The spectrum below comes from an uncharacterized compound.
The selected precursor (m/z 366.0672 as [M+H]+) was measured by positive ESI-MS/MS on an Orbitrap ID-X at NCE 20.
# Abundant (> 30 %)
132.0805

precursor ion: C16H17ClN3O3S+
fragments: 132.0805 C9H10N+
formula: C16H16ClN3O3S
smiles: CC1Cc2ccccc2N1NC(=O)c1ccc(Cl)c(S(N)(=O)=O)c1
name: Indapamide
